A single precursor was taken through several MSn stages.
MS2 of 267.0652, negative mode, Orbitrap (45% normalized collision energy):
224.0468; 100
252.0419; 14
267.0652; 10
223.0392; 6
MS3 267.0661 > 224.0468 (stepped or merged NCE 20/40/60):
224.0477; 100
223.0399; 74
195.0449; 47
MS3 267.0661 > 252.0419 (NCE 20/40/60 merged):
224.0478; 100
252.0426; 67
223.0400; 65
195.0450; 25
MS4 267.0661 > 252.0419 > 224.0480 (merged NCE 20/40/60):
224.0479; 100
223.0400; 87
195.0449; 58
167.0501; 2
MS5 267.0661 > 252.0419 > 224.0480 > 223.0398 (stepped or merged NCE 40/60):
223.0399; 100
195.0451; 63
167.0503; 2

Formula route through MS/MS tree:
C16H11O4- -(C2H3O)-> C14H8O3-
C16H11O4- -(CH3)-> C15H8O4- -(CO)-> C14H8O3- -(H)-> C14H7O3-
Question: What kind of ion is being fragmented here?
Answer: [M-H]-
Question: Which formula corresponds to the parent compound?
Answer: C16H12O4
Question: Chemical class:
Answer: Benzenoids / Anthracenes
Question: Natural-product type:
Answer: Polyketides; Polycyclic aromatic polyketides
Question: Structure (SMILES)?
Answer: COc1c(C)c(O)cc2c1C(=O)c1ccccc1C2=O
Question: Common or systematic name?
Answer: Rubiadin 1-methyl ether
